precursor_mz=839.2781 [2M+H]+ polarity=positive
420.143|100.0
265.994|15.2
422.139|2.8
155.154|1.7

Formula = C20H25N3O3S2
Smiles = O=C(c1ccc(NS(=O)(=O)c2cccs2)cc1)N1CCC(N2CCCC2)CC1
Instrument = Bruker timsTOF Pro 2
Collision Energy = stepped 20/40/60 eV
Ccs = 287.1
